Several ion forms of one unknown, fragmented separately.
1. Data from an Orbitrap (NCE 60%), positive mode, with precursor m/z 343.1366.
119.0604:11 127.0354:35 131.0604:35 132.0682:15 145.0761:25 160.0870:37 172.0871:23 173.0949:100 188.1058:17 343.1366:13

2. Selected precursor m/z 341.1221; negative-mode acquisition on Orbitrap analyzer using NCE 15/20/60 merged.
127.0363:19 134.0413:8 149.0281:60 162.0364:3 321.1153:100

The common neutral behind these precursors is 342.1293 from 343.1366 as [M+H]+; 342.1294 from 341.1221 as [M-H]-.
Formula	C18H16F2N4O
Fragments	from the [M-H]- precursor, 321.1153 C18H14FN4O-, 162.0364 C9H5FNO-, 134.0413 C8H5FN-, 127.0363 C7H5F2-
Smiles	Cn1cc(-c2cc(CNC(=O)Cc3ccc(F)cc3F)ccn2)cn1
